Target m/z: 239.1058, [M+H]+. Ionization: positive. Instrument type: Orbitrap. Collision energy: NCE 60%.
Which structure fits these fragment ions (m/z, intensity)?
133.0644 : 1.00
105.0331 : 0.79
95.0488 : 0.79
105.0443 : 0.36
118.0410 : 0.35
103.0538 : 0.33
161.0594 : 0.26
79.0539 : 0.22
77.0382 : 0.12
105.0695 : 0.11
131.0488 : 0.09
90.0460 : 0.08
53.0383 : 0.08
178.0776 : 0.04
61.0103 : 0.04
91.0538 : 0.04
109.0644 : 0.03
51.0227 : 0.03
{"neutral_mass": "238.0994", "fragments": "161.0594 C10H9O2+, 133.0644 C9H9O+, 118.0410 C8H6O+, 105.0331 C7H5O+, 103.0538 C8H7+, 95.0488 C6H7O+, 79.0539 C6H7+, 77.0382 C6H5+", "neutral_losses": "C6H6 (benzene) to 161.0594", "diagnostic_ions": "105.0331 = benzoyl, 77.0382 = phenyl", "formula": "C16H14O2", "rdbe": "10", "groups": "ketone, methoxy, benzene ring", "smiles": "COc1ccc(C=CC(=O)c2ccccc2)cc1", "name": "4-Methoxychalcone", "reported_from": "Ficus lyrata"}
